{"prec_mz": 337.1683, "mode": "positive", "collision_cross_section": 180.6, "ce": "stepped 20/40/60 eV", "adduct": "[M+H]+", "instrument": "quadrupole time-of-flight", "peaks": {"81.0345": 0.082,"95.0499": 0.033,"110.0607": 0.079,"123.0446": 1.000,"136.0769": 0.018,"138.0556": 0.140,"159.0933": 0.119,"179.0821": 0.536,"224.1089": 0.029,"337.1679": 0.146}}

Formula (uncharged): C16H21FN4O3. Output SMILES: o1c(C)cc(C(=O)N(C)CC2CC(F)CN2c2nnc(C)o2)c1C.
